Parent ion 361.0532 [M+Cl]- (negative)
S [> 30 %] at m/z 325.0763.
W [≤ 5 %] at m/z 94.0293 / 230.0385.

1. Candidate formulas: C16H14N4O2S (+0.2 ppm), C17H20Cl2O2 (-0.7 ppm), C9H17F3O9 (+4.1 ppm); 41 CHNOPSFCl formulas within 5 ppm
2. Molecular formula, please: C16H14N4O2S
3. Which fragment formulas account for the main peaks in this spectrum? 325.0763 C16H13N4O2S-, 94.0293 C5H4NO-
4. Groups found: amide; pyridine; thiophene; pyrazole
5. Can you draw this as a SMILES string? O=C(c1cc(-c2cccs2)[nH]n1)N1CC(Oc2cccnc2)C1
6. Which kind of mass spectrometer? Orbitrap ID-X
7. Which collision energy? NCE 15%
